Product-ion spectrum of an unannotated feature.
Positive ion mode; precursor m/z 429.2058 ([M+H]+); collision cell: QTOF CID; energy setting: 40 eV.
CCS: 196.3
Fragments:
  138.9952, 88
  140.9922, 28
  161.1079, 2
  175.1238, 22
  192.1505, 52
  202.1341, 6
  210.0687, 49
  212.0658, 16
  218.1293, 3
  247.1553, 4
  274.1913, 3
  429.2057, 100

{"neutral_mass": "428.1979", "precursor_ion": "C23H30ClN4O2+", "fragments": "210.0687 C11H13ClNO+; 175.1238 C11H15N2+; 138.9952 C7H4ClO+", "formula": "C23H29ClN4O2", "rdbe": "11", "smiles": "CC(C)C(NC(=O)c1ccccc1Cl)C(=O)NCC1CCN(c2ccncc2)CC1"}
